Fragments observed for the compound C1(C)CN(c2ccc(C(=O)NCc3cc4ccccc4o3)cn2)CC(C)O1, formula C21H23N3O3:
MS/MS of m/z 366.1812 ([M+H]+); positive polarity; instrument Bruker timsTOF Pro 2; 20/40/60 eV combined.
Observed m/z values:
```
77.039	2 (C6H5+)
103.055	2 (C8H7+)
119.061	3 (C7H7N2+)
121.040	6 (C6H5N2O+)
131.050	44 (C9H7O+)
133.076	6 (C8H9N2+)
134.084	9 (C8H10N2+)
161.071	6 (C9H9N2O+)
162.069	2
163.087	6 (C9H11N2O+)
174.115	3 (C11H14N2+)
178.098	10 (C9H12N3O+)
190.098	11 (C10H12N3O+)
192.126	2 (C11H16N2O+)
218.129	3 (C12H16N3O+)
230.129	2 (C13H16N3O+)
292.109	3 (C17H14N3O2+)
308.140	30 (C18H18N3O2+)
348.171	8 (C21H22N3O2+)
366.182	100 (C21H24N3O3+)
```
